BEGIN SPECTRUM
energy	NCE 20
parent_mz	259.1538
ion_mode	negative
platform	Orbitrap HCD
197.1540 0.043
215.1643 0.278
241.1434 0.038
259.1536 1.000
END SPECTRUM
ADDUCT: [M-H]-
FORMULA: C13H24O5
GROUPS: carboxylic acid; alcohol
SMILES: CC(O)CCCCCCC(CCC(=O)O)C(=O)O
